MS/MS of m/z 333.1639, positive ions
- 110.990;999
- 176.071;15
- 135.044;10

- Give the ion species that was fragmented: [M+H]+
- What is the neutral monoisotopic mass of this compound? 332.1558
- Possible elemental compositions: C11H24N8S2 (+0.3 ppm), C18H21F5 (+0.8 ppm), C18H24N2O2S (+2.3 ppm), C11H24F3N4O2P (-6.8 ppm), C16H23F3N2S (+9.7 ppm); 53 CHNOPSFCl formulas within 10 ppm
- Formula: C18H24N2O2S
- Molecular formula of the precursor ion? C18H25N2O2S+
- Fragment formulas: 110.990 C5H3OS+
- Which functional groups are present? amide, methoxy, tertiary amine, benzene ring, thiophene
- Annotation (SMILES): CCN(CC)C(CNC(=O)c1cccs1)c1cccc(OC)c1
- MS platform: Bruker timsTOF Pro 2
- Which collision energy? 40 eV
- CCS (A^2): 177.1
